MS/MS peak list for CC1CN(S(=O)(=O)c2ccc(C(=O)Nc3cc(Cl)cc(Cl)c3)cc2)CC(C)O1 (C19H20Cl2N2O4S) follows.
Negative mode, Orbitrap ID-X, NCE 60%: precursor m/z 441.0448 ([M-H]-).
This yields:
80.026/4
108.021/4
135.008/4
139.993/6
178.054/14 C6H12NO3S-
185.951/10
187.967/22 C7H4Cl2NO-
262.990/100
